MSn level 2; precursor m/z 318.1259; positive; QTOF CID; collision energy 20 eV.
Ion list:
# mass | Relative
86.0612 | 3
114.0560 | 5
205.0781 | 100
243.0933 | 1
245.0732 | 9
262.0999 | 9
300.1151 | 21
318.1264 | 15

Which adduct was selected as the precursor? [M+H]+. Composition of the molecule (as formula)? C16H16FN3O3. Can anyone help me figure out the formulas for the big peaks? 300.1151 C16H15FN3O2+; 245.0732 C13H10FN2O2+; 205.0781 C11H10FN2O+. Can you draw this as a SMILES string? CCC(=O)NCC(=O)Nc1ccc(Oc2ccc(F)cc2)cn1.
